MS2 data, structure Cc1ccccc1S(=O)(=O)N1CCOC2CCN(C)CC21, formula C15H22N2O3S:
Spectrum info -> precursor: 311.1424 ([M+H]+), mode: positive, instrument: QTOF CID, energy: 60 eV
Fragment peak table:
	82.0654(56)
	83.0734(26)
	91.0548(100)
	94.0657(11)
	96.0811(28)
	98.0602(17)
	98.0969(13)
	112.0765(11)
